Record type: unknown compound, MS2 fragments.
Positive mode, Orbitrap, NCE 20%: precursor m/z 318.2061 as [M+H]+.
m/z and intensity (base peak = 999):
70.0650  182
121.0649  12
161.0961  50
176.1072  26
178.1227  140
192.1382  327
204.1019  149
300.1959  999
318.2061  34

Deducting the [M+H]+ adduct from the precursor gives 318.2061 - 1.0073 = 317.1988 Da.
Accurate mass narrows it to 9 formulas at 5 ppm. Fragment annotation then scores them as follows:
C9H25F2N7O3 +0.4 ppm, 86%
C19H27NO3 -0.9 ppm, 100%
C13H28N5O2P +2.4 ppm, 35%
C12H27N7OS -3.0 ppm, 88%
C12H24FN7O2 +4.0 ppm, 35%
The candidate C19H27NO3 wins on explained fragment intensity; error -0.9 ppm, RDBE 7.
Peak-by-peak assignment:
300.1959 C19H26NO2+, loss of water (H2O)
204.1019 C12H14NO2+, loss of C7H14O
192.1382 C12H18NO+, loss of C7H10O2
178.1227 C11H16NO+, loss of C8H12O2
161.0961 C11H13O+, loss of C8H15NO2
70.0650 C4H8N+, loss of C15H20O3; pyrrolinium (proline/pyrrolidine immonium)
Substructure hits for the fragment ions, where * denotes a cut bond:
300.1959 *C1(CC(=O)N2CCCC2c2ccccc2OC)CCCCC1
204.1019 *C(=O)N1CCCC1c1ccccc1OC
192.1382 *C1CCCN1C(=O)CC1(*)CCCCC1
178.1227 *N1CCCC1c1ccccc1OC
Verdict: COc1ccccc1C1CCCN1C(=O)CC1(O)CCCCC1 (formula C19H27NO3).
